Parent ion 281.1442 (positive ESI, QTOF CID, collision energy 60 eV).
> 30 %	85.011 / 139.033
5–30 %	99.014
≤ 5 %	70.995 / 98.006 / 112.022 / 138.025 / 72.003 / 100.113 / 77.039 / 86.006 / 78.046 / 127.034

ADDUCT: [M+H]+
FORMULA: C13H20N4OS
SMILES: CCC1(C)CN(C(=O)NCc2nnc(C3CC3)s2)C1
NAME: N-[(5-cyclopropyl-1,3,4-thiadiazol-2-yl)methyl]-3-ethyl-3-methylazetidine-1-carboxamide
